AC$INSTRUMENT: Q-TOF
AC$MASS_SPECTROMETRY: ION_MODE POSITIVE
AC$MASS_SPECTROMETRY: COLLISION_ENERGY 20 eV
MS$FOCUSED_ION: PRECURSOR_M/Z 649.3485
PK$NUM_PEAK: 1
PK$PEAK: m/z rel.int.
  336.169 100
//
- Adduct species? [2M+Na]+
- Elemental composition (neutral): C18H23N3O2
